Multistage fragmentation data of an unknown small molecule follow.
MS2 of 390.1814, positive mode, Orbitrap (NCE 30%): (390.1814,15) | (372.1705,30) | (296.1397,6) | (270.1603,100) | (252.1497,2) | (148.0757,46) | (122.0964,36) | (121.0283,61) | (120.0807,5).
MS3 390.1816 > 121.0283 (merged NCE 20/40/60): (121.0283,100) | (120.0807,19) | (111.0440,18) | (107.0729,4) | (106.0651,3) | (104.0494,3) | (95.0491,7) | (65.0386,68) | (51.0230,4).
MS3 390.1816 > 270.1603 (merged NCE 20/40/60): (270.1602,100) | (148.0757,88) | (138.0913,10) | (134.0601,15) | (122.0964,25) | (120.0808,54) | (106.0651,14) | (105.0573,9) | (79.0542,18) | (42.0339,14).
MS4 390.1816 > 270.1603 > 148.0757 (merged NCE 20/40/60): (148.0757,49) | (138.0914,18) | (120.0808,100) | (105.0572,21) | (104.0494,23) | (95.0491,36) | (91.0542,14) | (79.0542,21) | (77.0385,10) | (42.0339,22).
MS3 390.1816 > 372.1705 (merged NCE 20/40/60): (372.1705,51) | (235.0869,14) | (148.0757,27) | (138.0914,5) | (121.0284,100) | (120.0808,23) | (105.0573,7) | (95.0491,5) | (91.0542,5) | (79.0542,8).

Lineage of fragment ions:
C23H24N3O3+ -(C16H19N3O)-> C7H5O2+
C23H24N3O3+ -(C7H4O2)-> C16H20N3O+ -(C7H10N2)-> C9H10NO+
C23H24N3O3+ -(H2O)-> C23H22N3O2+
{"adduct": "[M+H]+", "formula": "C23H23N3O3", "smiles": "Cc1ccc(NC(=O)c2cccc(N(C)C)c2)cc1NC(=O)c1ccc(O)cc1"}
